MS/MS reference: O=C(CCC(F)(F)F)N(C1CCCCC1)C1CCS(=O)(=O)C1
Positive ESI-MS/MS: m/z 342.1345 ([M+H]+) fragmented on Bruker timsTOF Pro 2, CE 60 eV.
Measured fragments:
68.995 <5> CF3+ | 73.011 <5> C3H5S+ | 77.020 <100> C3H3F2+ | 83.086 <16> C6H11+ |
91.022 <7> C3H7OS+ | 97.026 <77> C3H4F3+ | 101.007 <5> | 119.017 <20> C4H7O2S+ |
125.021 <46> C4H4F3O+ | 136.043 <56> C4H10NO2S+ | 146.041 <10> C6H6F2NO+ | 166.047 <23> C6H7F3NO+
